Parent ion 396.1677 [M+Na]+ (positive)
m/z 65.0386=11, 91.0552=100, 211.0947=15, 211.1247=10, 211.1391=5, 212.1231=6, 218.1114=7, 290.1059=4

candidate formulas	C23H23N3O2 (-1.5 ppm), C15H30ClF2N3OS (+5.0 ppm), C11H29ClN7O3P (+7.2 ppm); 66 CHNOPSFCl formulas within 10 ppm
formula	C23H23N3O2
diagnostic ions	91.0552 = benzyl/tropylium
smiles	O=C(NC1CCCc2c1cnn2Cc1ccccc1)C1Cc2ccccc2O1
instrument	Bruker timsTOF Pro 2
collision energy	60 eV
ccs	184.6
